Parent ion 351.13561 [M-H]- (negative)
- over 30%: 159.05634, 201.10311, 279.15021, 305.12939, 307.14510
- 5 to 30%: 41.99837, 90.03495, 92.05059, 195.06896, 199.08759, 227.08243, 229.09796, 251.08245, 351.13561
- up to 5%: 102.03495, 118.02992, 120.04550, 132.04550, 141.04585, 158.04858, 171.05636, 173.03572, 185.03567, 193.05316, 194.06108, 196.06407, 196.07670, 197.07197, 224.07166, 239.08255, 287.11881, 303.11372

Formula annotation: C20H20N2O4
Which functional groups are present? carboxylic acid, amide, benzene ring, piperidine
Output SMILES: O=C(O)c1cccc(C(=O)Nc2cccc(C(=O)N3CCCCC3)c2)c1
Instrument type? Orbitrap ID-X, MSn scans merged into one pseudo-MS2
Which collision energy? NCE 20/30/40/60 merged
